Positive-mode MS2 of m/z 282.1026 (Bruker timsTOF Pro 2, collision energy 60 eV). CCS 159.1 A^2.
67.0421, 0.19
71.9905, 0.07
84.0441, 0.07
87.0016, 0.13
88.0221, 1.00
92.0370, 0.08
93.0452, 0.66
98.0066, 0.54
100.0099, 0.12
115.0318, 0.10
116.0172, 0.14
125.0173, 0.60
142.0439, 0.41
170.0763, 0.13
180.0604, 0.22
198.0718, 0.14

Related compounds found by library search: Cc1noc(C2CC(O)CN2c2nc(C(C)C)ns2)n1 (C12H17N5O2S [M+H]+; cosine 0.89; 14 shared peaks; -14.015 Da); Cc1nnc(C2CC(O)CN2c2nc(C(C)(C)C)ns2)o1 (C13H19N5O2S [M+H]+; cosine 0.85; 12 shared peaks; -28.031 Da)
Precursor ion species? [M+H]+
Proposed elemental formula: C11H15N5O2S
Which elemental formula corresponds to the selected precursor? C11H16N5O2S+
Please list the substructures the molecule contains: alcohol; pyrrolidine
Propose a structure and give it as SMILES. CCc1nsc(N2CC(O)CC2c2nc(C)no2)n1
